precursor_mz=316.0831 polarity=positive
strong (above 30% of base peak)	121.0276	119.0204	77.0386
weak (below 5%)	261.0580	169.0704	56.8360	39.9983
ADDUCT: [M+H]+
FORMULA: C13H17NO6S
PRECURSOR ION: C13H18NO6S+
RDBE: 6
GROUPS: carboxylic acid; sulfonamide; benzene ring
SMILES: CC(CC)N(CC(=O)O)S(=O)(=O)c1cccc2c1OCO2
INSTRUMENT: Bruker timsTOF Pro 2
COLLISION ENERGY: 60 eV
CCS: 158.6
